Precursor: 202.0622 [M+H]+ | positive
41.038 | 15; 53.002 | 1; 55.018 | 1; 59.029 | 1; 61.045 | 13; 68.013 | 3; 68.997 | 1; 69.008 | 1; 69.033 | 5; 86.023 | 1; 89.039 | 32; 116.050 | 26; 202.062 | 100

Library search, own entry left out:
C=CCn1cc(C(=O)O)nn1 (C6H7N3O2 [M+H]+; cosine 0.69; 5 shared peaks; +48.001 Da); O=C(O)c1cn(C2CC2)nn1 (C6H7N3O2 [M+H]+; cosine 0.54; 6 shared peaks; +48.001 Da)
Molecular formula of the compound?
C7H8FN3O3
Which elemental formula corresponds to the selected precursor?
C7H9FN3O3+
Assign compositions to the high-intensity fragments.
89.039 C4H6FO+, 69.033 C4H5O+, 61.045 C3H6F+, 41.038 C3H5+
Write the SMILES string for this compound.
O=C(O)c1cn(C2COCC2F)nn1
MS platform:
Orbitrap ID-X, MSn scans merged into one pseudo-MS2
Collision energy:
stepped or merged NCE 20/40/45/60
